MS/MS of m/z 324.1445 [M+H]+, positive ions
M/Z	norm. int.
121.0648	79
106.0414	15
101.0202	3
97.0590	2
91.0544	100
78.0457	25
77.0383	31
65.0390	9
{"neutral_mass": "323.1369", "candidate_formulas": "C16H21NO6 (+1.0 ppm), C10H22F4N3O2P (-4.2 ppm), C10H22N5O5P (+4.2 ppm), C11H22ClF4N3O (-4.7 ppm), C17H22FNO2S (+5.2 ppm); 34 CHNOPSFCl formulas within 10 ppm", "formula": "C16H21NO6", "fragments": "121.0648 C8H9O+; 106.0414 C7H6O+; 91.0544 C7H7+; 78.0457 C6H6+; 77.0383 C6H5+", "smiles": "COc1cccc(COC(C)C(=O)N2CCOCC2C(=O)O)c1", "instrument": "Bruker timsTOF Pro 2", "collision_energy": "60 eV", "ccs": "167.0"}
